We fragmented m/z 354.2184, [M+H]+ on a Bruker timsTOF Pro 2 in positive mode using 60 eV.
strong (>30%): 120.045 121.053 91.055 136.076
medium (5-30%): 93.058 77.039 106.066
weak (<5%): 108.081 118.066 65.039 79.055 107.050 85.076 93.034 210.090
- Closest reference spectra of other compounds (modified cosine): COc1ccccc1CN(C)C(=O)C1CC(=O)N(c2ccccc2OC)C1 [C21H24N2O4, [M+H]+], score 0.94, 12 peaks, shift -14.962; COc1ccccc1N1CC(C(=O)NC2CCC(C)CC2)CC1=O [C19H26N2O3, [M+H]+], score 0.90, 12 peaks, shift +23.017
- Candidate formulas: C21H27N3O2 (+2.3 ppm), C19H32NO3P (-2.4 ppm), C17H33ClFNO3 (-6.2 ppm), C14H32N3O5P (+9.0 ppm); 31 CHNOPSFCl formulas within 10 ppm
- Molecular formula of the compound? C21H27N3O2
- What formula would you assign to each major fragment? 136.076 C8H10NO+, 121.053 C7H7NO+, 120.045 C7H6NO+, 93.058 C6H7N+, 91.055 C7H7+
- Fingerprint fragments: 91.055 = benzyl/tropylium; 77.039 = phenyl
- What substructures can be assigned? amide; methoxy; tertiary amine; aniline nitrogen; benzene ring; piperazine
- SMILES: COc1ccccc1NCCC(=O)N1CCN(Cc2ccccc2)CC1
- Name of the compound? 1-(4-benzylpiperazin-1-yl)-3-[(2-methoxyphenyl)amino]propan-1-one
